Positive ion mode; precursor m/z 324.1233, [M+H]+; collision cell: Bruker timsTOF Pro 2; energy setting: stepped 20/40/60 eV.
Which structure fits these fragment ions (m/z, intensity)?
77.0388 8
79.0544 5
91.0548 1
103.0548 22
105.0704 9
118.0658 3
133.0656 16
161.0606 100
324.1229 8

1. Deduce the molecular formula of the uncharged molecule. C19H17NO4
2. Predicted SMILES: O=C(O)C1CN(C(=O)c2ccc3c(c2)CCOC3)c2ccccc21
